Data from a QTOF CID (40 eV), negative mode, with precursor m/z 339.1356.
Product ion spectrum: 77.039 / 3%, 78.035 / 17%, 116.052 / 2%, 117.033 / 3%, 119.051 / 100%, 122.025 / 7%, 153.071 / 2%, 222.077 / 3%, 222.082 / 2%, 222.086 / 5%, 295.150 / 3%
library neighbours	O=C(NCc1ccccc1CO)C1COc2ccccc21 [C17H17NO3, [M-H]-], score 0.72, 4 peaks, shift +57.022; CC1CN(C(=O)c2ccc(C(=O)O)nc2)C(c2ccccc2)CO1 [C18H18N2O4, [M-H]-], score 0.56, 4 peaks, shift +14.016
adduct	[M-H]-
neutral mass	340.1423
candidate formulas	C19H20N2O4 (+1.7 ppm), C16H21FN2O5 (-1.7 ppm), C12H17F5N6 (-1.8 ppm), C17H19F3N2O2 (+8.9 ppm); 60 CHNOPSFCl formulas within 10 ppm
formula	C19H20N2O4
fragments	122.025 C6H4NO2-; 119.051 C8H7O-; 78.035 C5H4N-
groups	carboxylic acid, amide, benzene ring, pyridine, morpholine
smiles	CC1(C)COC(c2ccccc2)CN1C(=O)c1ccc(C(=O)O)nc1
